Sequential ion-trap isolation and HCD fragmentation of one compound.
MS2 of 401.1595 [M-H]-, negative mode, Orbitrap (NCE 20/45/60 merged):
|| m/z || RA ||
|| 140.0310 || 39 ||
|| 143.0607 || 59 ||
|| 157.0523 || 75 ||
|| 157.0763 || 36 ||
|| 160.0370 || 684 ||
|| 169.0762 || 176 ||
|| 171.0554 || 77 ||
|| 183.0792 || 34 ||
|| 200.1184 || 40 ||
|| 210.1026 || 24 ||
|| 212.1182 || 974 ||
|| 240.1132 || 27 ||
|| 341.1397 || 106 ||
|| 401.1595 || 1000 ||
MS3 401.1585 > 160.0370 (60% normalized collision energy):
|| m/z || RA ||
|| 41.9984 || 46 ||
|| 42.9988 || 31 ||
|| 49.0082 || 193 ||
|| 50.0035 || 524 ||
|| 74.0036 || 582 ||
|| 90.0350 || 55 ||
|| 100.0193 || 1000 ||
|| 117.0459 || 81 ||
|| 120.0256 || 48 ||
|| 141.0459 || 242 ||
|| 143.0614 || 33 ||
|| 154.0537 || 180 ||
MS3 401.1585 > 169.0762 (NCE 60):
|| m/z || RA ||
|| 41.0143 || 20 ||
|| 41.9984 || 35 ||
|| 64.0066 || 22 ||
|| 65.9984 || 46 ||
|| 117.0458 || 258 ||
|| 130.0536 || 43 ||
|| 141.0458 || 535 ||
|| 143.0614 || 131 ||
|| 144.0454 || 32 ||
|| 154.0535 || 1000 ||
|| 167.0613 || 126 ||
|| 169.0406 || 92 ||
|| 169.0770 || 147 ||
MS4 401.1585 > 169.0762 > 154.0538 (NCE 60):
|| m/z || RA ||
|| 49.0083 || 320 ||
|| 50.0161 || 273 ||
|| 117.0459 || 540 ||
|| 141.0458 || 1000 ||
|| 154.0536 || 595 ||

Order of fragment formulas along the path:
C21H20F3N4O- -(C14H15N3O)-> C7H5F3N-
C21H20F3N4O- -(C10H11F3N2O)-> C11H9N2- -(CH3)-> C10H6N2-
Give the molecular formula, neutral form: C21H21F3N4O. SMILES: O=C(CN1CCC(c2nc3ccccc3[nH]2)CC1)Nc1ccccc1C(F)(F)F.
